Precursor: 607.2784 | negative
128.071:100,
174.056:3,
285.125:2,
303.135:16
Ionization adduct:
[2M-H]-
Exact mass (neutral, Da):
304.1423
Elemental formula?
C16H20N2O4
Tentative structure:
CC(=O)Nc1ccc(CC(=O)N(C2CC2)C(C)C(=O)O)cc1
Instrument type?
Bruker timsTOF Pro 2
CE:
40 eV
Collision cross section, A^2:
233.2
